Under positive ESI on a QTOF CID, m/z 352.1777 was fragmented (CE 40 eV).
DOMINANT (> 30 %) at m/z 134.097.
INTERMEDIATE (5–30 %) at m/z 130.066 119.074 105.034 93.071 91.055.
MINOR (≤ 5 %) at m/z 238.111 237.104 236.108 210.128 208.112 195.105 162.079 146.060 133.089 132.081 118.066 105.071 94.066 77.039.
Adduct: [M+H]+
Formula: C19H21N5O2
Name: N-{[3-(dimethylamino)phenyl]methyl}-3-(4-oxo-3,4-dihydro-1,2,3-benzotriazin-3-yl)propanamide
Smiles: CN(C)c1cccc(CNC(=O)CCn2nnc3ccccc3c2=O)c1
